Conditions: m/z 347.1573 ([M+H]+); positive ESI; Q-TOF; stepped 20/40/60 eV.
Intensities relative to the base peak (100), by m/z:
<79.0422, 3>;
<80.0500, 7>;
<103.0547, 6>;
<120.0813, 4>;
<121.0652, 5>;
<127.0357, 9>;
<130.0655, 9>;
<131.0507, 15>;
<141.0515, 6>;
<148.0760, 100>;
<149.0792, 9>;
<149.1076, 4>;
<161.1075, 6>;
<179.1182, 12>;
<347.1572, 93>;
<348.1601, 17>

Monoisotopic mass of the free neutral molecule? 346.1493
Deduce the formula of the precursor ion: C19H21F2N2O2+
Propose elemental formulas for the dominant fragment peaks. 179.1182 C10H15N2O+, 161.1075 C10H13N2+, 148.0760 C9H10NO+, 141.0515 C8H7F2+, 130.0655 C9H8N+, 127.0357 C7H5F2+, 103.0547 C8H7+, 80.0500 C5H6N+
What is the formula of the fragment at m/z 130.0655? C9H8N+
Neutral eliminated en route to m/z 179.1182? C9H6F2O
Elemental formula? C19H20F2N2O2
How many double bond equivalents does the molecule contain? 10
Notes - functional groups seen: amide, benzene ring, pyridine, aryl fluoride
Please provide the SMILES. Fc1ccc(CCC(=O)N(C)C2CCOC2c2cccnc2)c(F)c1
